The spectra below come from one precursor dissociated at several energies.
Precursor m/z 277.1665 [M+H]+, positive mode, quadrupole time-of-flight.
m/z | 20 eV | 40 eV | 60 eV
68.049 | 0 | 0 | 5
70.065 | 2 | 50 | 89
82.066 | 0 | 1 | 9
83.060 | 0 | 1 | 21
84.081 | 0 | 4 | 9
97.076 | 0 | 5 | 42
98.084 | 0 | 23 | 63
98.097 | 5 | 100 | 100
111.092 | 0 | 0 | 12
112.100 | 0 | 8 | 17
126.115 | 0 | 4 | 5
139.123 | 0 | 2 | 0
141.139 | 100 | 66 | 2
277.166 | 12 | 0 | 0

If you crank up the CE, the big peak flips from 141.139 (C8H17N2+) to 98.097 (C6H12N+).
1. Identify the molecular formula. C14H20N4O2
2. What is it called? 1-{[3-(furan-2-yl)-1,2,4-oxadiazol-5-yl]methyl}-4-propylpiperazine
3. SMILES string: CCCN1CCN(Cc2nc(-c3ccco3)no2)CC1
